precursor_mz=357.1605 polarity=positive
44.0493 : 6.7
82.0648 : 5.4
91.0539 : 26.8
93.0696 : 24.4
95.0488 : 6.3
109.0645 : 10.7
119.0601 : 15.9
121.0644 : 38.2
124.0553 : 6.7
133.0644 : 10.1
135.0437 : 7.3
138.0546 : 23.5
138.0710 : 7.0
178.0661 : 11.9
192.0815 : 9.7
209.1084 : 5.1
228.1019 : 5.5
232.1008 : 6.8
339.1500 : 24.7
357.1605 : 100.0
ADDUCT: [M+H]+
NEUTRAL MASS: 356.1536
FORMULA: C20H21FN2O3
FRAGMENTS: 339.1500 C20H20FN2O2+; 121.0644 C8H9O+; 91.0539 C7H7+
GROUPS: amide, lactam, benzene ring, aryl fluoride
SMILES: Cc1ccc(OCC(=O)NCC2CC(=O)N(c3ccc(F)cc3)C2)cc1
INSTRUMENT: Orbitrap ID-X
COLLISION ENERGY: stepped or merged NCE 20/30/60
